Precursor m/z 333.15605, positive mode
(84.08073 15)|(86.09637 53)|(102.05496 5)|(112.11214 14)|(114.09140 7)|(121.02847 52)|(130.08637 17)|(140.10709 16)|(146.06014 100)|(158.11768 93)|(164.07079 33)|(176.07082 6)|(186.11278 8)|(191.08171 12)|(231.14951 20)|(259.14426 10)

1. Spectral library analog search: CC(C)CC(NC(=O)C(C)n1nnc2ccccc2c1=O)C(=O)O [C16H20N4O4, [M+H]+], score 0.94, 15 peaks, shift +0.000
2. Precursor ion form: [M+H]+
3. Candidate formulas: C16H20N4O4 (+1.0 ppm), C14H22F2N4OS (+1.6 ppm), C13H24ClF3N2O2 (+2.8 ppm), C10H21N8O3P (+4.1 ppm); 26 CHNOPSFCl formulas within 5 ppm
4. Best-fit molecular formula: C16H20N4O4
5. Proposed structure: CCC(C)C(NC(=O)C(C)n1nnc2ccccc2c1=O)C(=O)O
6. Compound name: EiM07-17605
7. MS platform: Orbitrap ID-X
8. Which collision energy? NCE 20
